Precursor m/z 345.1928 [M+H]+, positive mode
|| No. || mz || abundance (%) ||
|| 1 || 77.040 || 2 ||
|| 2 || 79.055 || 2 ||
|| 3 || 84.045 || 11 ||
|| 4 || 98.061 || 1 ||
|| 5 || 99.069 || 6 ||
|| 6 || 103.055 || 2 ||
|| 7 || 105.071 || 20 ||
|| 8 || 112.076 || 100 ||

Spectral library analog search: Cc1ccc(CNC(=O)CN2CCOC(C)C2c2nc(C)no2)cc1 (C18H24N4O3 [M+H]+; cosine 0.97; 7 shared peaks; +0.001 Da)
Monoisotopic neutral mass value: 344.1848
Q: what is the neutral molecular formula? C18H24N4O3
What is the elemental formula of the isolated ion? C18H25N4O3+
Fragmentation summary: 112.076 C6H10NO+; 105.071 C8H9+; 84.045 C4H6NO+
Which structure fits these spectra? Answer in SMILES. Cc1noc(C2C(C)OCCN2CC(=O)NCc2ccccc2C)n1
Instrument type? Bruker timsTOF Pro 2
Energy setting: 60 eV
Collision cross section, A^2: 183.4
